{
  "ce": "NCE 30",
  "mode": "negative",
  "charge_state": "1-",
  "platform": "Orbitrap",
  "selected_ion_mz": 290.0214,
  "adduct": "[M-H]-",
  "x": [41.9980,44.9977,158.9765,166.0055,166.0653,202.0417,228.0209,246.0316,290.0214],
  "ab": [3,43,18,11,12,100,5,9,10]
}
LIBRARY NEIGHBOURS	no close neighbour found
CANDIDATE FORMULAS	C7H6F5N3O4 (+2.9 ppm), C6H15FN3O3PS2 (+3.5 ppm), C14H10ClNO4 (-4.0 ppm); 28 CHNOPSFCl formulas within 5 ppm
FORMULA	C14H10ClNO4
PRECURSOR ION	C14H9ClNO4-
FRAGMENTS	246.0316 C13H9ClNO2-; 228.0209 C13H7ClNO-; 202.0417 C12H9ClN-; 166.0653 C12H8N-; 44.9977 CHO2-
CLASS	Benzenoids > Benzene and substituted derivatives > Benzoic acids and derivatives
SMILES	O=C(O)c1ccccc1Nc1cc(Cl)ccc1C(=O)O
NAME	Lobenzarit
